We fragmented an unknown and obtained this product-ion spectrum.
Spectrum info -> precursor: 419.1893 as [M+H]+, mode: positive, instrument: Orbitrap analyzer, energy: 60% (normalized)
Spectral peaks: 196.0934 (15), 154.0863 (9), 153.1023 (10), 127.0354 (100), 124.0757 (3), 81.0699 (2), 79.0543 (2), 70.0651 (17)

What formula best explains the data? C21H24F2N4O3. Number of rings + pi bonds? 11. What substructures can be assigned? lactam; urea; benzene ring; aryl fluoride. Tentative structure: N1(Cc2ccc(F)cc2F)CCCC(NC(=O)NCc2noc3c2CCCC3)C1=O.
